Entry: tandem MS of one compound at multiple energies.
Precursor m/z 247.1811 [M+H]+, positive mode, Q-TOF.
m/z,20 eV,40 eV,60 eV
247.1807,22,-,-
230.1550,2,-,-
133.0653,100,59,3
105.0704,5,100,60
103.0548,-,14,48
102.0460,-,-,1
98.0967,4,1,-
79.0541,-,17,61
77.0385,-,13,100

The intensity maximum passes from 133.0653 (C9H9O+) at low energy to 77.0385 (C6H5+) at high energy.
1. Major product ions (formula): 133.0653 C9H9O+, 105.0704 C8H9+, 103.0548 C8H7+, 79.0541 C6H7+, 77.0385 C6H5+
2. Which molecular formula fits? C15H22N2O
3. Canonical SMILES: Cc1cc(C)cc(C(=O)N2CCC(CN)CC2)c1
